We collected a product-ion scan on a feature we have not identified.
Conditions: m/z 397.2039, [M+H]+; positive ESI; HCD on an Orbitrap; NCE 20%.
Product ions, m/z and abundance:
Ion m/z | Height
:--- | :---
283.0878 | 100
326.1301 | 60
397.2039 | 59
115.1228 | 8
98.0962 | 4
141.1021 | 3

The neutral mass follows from [M+H]+ as 397.2039 - 1.0073 = 396.1966 Da.
formula_candidates=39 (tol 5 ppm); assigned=C22H25FN4O2; error=+1.2 ppm; rdbe=12
Here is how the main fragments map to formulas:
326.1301 C18H17FN3O2+, loss of pyrrolidine (C4H9N)
283.0878 C16H12FN2O2+, loss of C6H14N2
115.1228 C6H15N2+, loss of C16H11FN2O2
98.0962 C6H12N+, loss of C16H14FN3O2
Fragmentation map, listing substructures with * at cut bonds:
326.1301 *CCNC(=O)c1c(C)[nH]c(C=C2C(=O)Nc3ccc(F)cc32)c1C
283.0878 *C(=O)c1c(C)[nH]c(C=C2C(=O)Nc3ccc(F)cc32)c1C
115.1228 *NCCN1CCCC1
98.0962 *CCN1CCCC1
This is Toceranib (C22H25FN4O2): Cc1[nH]c(C=C2C(=O)Nc3ccc(F)cc32)c(C)c1C(=O)NCCN1CCCC1
